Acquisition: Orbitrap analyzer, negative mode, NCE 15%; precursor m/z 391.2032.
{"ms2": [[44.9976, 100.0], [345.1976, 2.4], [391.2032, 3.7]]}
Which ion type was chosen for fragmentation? [M+HCOO]-
What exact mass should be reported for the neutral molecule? 346.2057
Provide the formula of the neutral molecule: C20H27FN2O2
SMILES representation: O=C(CCC1CCCC1)NCC1CC(=O)N(Cc2ccc(F)cc2)C1
